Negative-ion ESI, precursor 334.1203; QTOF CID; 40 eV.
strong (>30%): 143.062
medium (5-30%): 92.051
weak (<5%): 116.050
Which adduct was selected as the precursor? [M-H]-. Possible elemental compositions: C19H17N3O3 (+1.7 ppm), C19H20ClF2N (+7.0 ppm), C13H22ClN3O5 (+8.3 ppm); 58 CHNOPSFCl formulas within 10 ppm. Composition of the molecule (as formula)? C19H17N3O3. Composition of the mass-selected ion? C19H16N3O3-. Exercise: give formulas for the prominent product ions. 143.062 C9H7N2-, 116.050 C8H6N-. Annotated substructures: carboxylic acid; amide; benzene ring; pyrazole. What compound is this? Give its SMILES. N(C(=O)c1ccn(-c2ccccc2)n1)C(CC(=O)O)c1ccccc1. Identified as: 3-phenyl-3-[(1-phenyl-1H-pyrazol-3-yl)formamido]propanoic acid.
